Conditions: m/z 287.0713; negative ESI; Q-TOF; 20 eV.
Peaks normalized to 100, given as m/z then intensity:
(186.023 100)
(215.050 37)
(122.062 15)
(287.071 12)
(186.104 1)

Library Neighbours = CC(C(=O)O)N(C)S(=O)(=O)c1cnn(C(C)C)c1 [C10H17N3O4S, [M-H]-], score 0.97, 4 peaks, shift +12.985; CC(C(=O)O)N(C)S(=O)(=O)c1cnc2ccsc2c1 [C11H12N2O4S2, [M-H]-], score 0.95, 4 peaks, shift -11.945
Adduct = [M-H]-
Candidate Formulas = C9H10F2N6O3 (+1.2 ppm), C11H16N2O5S (+2.0 ppm), C10H17N4O2PS (-8.4 ppm), C17H9FN4 (-8.8 ppm), C11H23Cl2O2P (-9.4 ppm); 53 CHNOPSFCl formulas within 10 ppm
Formula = C11H16N2O5S
Fragments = 215.050 C8H11N2O3S-; 186.023 C7H8NO3S-; 122.062 C7H8NO-
Smiles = CCOc1ccc(S(=O)(=O)N(C)C(C)C(=O)O)cn1
